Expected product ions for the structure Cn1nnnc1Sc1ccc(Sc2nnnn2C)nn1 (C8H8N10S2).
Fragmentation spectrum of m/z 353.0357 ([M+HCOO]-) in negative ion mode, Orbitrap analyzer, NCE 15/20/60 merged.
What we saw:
- (42.0092 | 13)
- (44.9976 | 100)
- (115.0074 | 91)
- (168.0336 | 16)
- (309.0437 | 4)
